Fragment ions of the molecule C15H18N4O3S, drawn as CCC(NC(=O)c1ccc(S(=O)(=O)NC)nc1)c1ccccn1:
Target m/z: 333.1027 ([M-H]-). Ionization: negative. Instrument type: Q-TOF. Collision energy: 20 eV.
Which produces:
ProductMz, int, annotation
93.9968, 0.16, CH4NO2S-
161.0719, 0.16, C9H9N2O-
171.0236, 0.81, C6H7N2O2S-
304.0637, 0.03, C13H12N4O3S-
333.1036, 1.00, C15H17N4O3S-
CCS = 182.8
